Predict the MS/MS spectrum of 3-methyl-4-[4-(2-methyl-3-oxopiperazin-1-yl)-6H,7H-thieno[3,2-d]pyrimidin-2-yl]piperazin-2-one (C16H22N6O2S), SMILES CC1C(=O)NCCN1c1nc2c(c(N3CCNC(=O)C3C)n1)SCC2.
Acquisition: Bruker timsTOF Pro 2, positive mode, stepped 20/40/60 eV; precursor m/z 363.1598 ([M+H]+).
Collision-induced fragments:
| m/z | rel. int. | ion |
|---|---|---|
| 187.099 | 3 | C10H11N4+ |
| 193.058 | 7 |  |
| 194.069 | 7 |  |
| 195.071 | 25 | C8H11N4S+ |
| 196.068 | 4 |  |
| 207.071 | 17 | C9H11N4S+ |
| 219.070 | 3 | C10H11N4S+ |
| 221.086 | 44 | C10H13N4S+ |
| 238.112 | 6 | C10H16N5S+ |
| 248.097 | 5 | C11H14N5S+ |
| 249.081 | 3 | C11H13N4OS+ |
| 264.128 | 29 | C12H18N5S+ |
| 266.113 | 6 |  |
| 276.092 | 3 | C12H14N5OS+ |
| 292.123 | 62 | C13H18N5OS+ |
| 294.122 | 4 | C15H14N6O+ |
| 307.171 | 14 | C14H23N6S+ |
| 335.165 | 42 | C15H23N6OS+ |
| 363.160 | 100 | C16H23N6O2S+ |
Ion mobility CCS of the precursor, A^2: 190.3
